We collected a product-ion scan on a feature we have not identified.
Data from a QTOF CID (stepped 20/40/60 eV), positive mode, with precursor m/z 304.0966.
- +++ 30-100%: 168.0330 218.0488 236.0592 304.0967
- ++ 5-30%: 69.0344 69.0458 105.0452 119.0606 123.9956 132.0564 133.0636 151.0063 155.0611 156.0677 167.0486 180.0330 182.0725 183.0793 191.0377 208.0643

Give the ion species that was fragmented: [M+H]+. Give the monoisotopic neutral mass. 303.0887. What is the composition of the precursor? C14H15ClN5O+. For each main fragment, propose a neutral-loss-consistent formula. 236.0592 C11H11ClN3O+, 218.0488 C11H9ClN3+, 168.0330 C7H7ClN3+. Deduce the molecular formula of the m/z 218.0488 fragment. C11H9ClN3+. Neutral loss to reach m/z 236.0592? C3H4N2. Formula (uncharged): C14H14ClN5O. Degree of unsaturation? 10. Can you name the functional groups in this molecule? alcohol; aniline nitrogen; nitrile; pyridine; pyrazole; aryl chloride. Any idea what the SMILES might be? C1(n2cccn2)C(O)CC1Nc1nc(C)c(C#N)cc1Cl.
